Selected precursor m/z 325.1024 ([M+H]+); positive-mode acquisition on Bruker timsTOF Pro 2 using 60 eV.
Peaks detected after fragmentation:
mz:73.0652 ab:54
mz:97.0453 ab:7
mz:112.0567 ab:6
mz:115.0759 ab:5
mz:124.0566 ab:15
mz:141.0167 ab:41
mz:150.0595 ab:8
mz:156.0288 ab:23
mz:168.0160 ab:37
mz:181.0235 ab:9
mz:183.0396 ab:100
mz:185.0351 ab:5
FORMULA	C15H17FN2O3S
GROUPS	ester; amide; methoxy; benzene ring; thiazole; aryl fluoride
SMILES	O=C(CC(C)CC(=O)OC)Nc1nc2c(C)c(F)ccc2s1
NAME	methyl 4-[(5-fluoro-4-methyl-1,3-benzothiazol-2-yl)carbamoyl]-3-methylbutanoate
